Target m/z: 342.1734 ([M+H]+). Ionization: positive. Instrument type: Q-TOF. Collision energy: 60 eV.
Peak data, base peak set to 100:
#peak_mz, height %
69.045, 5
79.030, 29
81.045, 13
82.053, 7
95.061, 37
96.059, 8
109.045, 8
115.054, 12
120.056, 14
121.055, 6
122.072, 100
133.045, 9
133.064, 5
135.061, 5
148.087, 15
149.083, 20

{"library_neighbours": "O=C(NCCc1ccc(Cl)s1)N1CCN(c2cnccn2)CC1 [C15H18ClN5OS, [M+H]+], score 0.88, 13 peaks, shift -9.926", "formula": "C18H20FN5O", "fragments": "148.087 C8H10N3+; 133.045 C9H6F+; 122.072 C6H8N3+; 115.054 C9H7+; 109.045 C7H6F+; 95.061 C5H7N2+; 82.053 C4H6N2+; 79.030 C4H3N2+", "groups": "urea, benzene ring, piperazine, aryl fluoride", "smiles": "O=C(NC1CC1c1ccc(F)cc1)N1CCN(c2cnccn2)CC1"}
